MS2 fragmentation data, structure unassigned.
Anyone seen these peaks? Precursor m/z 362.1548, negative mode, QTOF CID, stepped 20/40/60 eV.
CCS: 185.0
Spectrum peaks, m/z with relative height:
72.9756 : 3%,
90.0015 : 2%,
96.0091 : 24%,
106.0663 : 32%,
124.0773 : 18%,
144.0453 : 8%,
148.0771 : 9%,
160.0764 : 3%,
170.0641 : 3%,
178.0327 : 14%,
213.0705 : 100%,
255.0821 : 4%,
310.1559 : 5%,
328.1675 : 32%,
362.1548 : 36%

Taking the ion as [M-H]-, the neutral mass is 362.1548 + 1.0073 = 363.1621 Da.
Filtering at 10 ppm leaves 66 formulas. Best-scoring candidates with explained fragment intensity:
C18H25N3O3S +1.1 ppm, 91%
C15H26FN3O4S -2.0 ppm, 89%
C12H26N7O2PS +4.0 ppm, 85%
Final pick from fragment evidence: C18H25N3O3S, at +1.1 ppm, RDBE 8.
Interpreting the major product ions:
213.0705 C9H13N2O2S-, loss of C9H11NO
178.0327 C9H8NOS-, loss of C9H16N2O2
148.0771 C9H10NO-, loss of C9H14N2O2S
124.0773 C7H10NO-, loss of C11H14N2O2S
106.0663 C7H8N-, loss of C11H16N2O3S
The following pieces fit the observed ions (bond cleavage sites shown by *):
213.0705 *SCC(=O)NC1CCCC(C(N)=O)C1
178.0327 *SCC(=O)Nc1ccc(C)cc1
148.0771 *CC(=O)Nc1ccc(C)cc1
124.0773 *C1CCCC(C(N)=O)C1
Correct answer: Cc1ccc(NC(=O)CSCC(=O)NC2CCCC(C(N)=O)C2)cc1 with formula C18H25N3O3S
The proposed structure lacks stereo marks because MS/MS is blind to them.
